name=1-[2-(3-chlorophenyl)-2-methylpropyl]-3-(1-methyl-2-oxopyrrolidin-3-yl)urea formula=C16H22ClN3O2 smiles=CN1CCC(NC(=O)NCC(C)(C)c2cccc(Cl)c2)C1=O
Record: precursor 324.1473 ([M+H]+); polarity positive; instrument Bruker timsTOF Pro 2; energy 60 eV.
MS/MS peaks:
**dominant (above 30% of base peak)** 125.0158 [C7H6Cl+]; 115.0869 [C5H11N2O+]; 98.0599 [C5H8NO+]; 97.0761 [C5H9N2+]
**intermediate (5-30%)** 87.0914 [C4H11N2+]; 70.0673; 69.0323 [C4H5O+]
CCS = 169.9
